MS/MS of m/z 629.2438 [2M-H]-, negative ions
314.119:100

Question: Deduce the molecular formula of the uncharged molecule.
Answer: C13H21N3O4S
Question: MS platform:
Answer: Bruker timsTOF Pro 2
Question: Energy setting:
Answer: 20 eV
Question: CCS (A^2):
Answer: 235.2
